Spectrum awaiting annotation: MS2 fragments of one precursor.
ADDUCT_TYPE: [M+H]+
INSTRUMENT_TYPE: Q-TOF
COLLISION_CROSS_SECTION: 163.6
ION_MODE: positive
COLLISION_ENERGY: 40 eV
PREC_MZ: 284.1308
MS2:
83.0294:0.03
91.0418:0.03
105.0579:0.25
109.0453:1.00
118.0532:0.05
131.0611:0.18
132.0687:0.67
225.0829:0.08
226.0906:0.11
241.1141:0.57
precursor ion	C15H15FN5+
formula	C15H14FN5
rdbe	11
groups	aniline nitrogen; benzene ring; aryl fluoride
smiles	Cn1nnnc1-c1cccc(NCc2cccc(F)c2)c1
